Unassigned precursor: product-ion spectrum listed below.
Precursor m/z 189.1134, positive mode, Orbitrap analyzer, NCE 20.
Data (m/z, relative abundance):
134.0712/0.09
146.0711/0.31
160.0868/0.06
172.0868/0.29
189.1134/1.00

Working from [M+H]+: M = 189.1134 - 1.0073 = 188.1061 Da.
Restricting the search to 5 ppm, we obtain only C10H12N4 (deviation -0.4 ppm, RDBE 7).
Assign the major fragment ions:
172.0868 C10H10N3+, loss of ammonia (H3N)
160.0868 C9H10N3+, loss of CH3N
146.0711 C8H8N3+, loss of C2H5N
134.0712 C7H8N3+, loss of C3H5N
Cleavage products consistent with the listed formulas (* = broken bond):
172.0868 *C1CN(c2nc3ccccc3[nH]2)C1
160.0868 *CN(C*)c1nc2ccccc2[nH]1
134.0712 *N(*)c1nc2ccccc2[nH]1
This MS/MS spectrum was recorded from NC1CN(c2nc3ccccc3[nH]2)C1, which has the formula C10H12N4.
